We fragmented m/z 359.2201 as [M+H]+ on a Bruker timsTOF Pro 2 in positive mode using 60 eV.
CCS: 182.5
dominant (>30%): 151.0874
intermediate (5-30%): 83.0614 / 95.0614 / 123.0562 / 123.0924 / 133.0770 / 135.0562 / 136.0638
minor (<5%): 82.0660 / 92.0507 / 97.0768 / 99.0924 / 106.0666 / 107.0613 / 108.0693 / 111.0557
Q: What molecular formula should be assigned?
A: C18H26N6O2
Q: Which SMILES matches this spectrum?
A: Cc1n[nH]c(C(C)C)c1C(=O)N1CCN(C)C(c2nc(C3CC3)no2)C1
Q: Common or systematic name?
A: 2-(3-cyclopropyl-1,2,4-oxadiazol-5-yl)-1-methyl-4-[3-methyl-5-(propan-2-yl)-1H-pyrazole-4-carbonyl]piperazine
